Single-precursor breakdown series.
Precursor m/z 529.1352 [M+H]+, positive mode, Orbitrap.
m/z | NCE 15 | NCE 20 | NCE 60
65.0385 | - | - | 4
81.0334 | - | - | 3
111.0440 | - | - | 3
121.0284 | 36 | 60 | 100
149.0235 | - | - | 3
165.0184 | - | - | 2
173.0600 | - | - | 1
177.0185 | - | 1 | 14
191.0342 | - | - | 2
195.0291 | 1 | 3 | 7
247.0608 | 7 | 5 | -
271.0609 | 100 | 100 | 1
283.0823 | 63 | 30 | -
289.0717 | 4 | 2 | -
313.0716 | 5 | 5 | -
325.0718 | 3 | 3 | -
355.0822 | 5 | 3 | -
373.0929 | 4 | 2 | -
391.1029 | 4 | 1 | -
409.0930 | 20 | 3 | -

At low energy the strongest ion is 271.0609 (C15H11O5+), but at high energy 121.0284 (C7H5O2+) outgrows it.
Which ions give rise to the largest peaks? 409.0930 C22H17O8+; 283.0823 C13H15O7+; 271.0609 C15H11O5+; 177.0185 C9H5O4+; 121.0284 C7H5O2+. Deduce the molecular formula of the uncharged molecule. C26H24O12. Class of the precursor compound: Carbohydrates and carbohydrate conjugates. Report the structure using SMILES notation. O=C(OC1C(c2c(O)cc(O)c(C(=O)c3ccc(O)cc3)c2O)OC(CO)C(O)C1O)c1ccc(O)cc1.
